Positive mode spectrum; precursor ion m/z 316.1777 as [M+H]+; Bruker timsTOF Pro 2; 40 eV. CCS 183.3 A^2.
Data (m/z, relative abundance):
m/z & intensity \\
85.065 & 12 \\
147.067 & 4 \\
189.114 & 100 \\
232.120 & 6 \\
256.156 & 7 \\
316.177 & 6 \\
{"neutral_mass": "315.1695", "precursor_ion": "C16H22N5O2+", "fragments": "256.156 C14H18N5+, 232.120 C11H14N5O+, 189.114 C10H13N4+, 85.065 C5H9O+", "formula": "C16H21N5O2", "rdbe": "9", "groups": "methoxy; aniline nitrogen; pyrimidine", "smiles": "COC(c1nc(-c2cnc(C3CCCC3)nc2N)no1)C1CC1", "name": "2-cyclopentyl-5-{5-[cyclopropyl(methoxy)methyl]-1,2,4-oxadiazol-3-yl}pyrimidin-4-amine"}
